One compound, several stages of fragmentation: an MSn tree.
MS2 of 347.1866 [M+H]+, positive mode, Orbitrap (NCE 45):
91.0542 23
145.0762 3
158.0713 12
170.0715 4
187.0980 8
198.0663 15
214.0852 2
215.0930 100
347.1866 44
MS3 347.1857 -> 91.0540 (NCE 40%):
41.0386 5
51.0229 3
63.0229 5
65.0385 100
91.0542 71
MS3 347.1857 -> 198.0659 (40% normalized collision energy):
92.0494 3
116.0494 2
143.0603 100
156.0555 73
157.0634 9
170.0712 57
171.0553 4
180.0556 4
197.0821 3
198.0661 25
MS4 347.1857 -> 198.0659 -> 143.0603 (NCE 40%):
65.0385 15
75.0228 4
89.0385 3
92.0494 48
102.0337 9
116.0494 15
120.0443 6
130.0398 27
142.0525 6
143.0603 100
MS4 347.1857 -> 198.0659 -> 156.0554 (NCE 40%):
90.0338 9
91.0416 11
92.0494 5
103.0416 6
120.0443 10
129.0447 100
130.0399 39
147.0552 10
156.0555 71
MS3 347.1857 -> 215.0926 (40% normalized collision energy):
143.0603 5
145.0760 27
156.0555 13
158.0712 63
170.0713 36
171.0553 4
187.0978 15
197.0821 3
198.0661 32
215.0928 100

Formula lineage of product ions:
C21H23N4O+ -(C14H16N4O)-> C7H7+
C21H23N4O+ -(C10H15N)-> C11H8N3O+ -(C2HNO)-> C9H7N2+
C21H23N4O+ -(C10H15N)-> C11H8N3O+ -(C2H2O)-> C9H6N3+
C21H23N4O+ -(C10H12)-> C11H11N4O+
Q: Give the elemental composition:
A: C21H22N4O
Q: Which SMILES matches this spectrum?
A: CC(CCc1ccccc1)N1CC(O)=C(c2nc3ccccc3[nH]2)C1=N
